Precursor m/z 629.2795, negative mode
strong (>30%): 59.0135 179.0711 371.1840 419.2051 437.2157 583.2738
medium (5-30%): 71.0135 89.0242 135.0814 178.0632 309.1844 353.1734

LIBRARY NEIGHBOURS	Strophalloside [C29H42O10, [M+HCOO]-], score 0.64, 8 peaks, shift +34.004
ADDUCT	[M+HCOO]-
FORMULA	C29H44O12
PRECURSOR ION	C30H45O14-
NEUTRAL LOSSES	CH2O2 (formic acid from the adduct) to 583.2738
RDBE	8
CLASS	Steroid lactones
NP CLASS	Terpenoids > Steroids > Cardenolides
SMILES	CC1OC(OC2CC(O)C3(CO)C4C(O)CC5(C)C(C6=CC(=O)OC6)CCC5(O)C4CCC3(O)C2)C(O)C(O)C1O
NAME	ouabain
REPORTED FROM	Strophanthus kombe, Strophanthus gratus, Acokanthera schimperi and others
INSTRUMENT	Orbitrap ID-X, MSn scans merged into one pseudo-MS2
COLLISION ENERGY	stepped or merged NCE 15/20/30/40/60
